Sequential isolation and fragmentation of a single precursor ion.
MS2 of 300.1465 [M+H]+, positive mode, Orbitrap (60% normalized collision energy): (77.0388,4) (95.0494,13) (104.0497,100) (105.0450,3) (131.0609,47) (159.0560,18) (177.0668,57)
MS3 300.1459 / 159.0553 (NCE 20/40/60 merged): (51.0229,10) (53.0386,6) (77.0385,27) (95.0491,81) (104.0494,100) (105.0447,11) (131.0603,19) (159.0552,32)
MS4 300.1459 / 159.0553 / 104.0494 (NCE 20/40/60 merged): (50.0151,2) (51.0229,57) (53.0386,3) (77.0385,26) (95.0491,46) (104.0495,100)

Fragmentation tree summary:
C15H18N5O2+, minus C6H11N3O gives C9H7N2O+, minus C2HNO gives C7H6N+
{"formula": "C15H17N5O2", "smiles": "N(C)(Cc1nc(CC)no1)C(=O)c1cc(C)cc2cn[nH]c12"}
